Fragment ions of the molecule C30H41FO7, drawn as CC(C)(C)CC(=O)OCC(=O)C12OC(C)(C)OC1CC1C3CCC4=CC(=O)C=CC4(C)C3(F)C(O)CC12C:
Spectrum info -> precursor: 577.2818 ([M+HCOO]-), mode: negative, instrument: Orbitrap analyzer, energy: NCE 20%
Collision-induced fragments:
Strong [above 30% of base peak]: 357.149
Medium [5-30%]: 44.998 [CHO2-] 115.076 [C6H11O2-] 511.270 [C30H39O7-] 577.281
